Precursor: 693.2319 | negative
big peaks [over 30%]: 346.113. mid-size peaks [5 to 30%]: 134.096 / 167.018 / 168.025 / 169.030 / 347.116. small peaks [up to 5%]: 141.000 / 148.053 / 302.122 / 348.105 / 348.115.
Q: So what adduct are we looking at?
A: [2M-H]-
Q: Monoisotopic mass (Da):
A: 347.1191
Q: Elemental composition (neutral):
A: C18H21NO4S
Q: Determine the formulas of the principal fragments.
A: 346.113 C18H20NO4S-; 168.025 C8H8O2S-; 167.018 C8H7O2S-
Q: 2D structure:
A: Cc1ccc(C)c(N(C)S(=O)(=O)c2ccc(CCC(=O)O)cc2)c1
Q: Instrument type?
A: Bruker timsTOF Pro 2
Q: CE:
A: stepped 20/40/60 eV
Q: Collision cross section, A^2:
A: 250.9
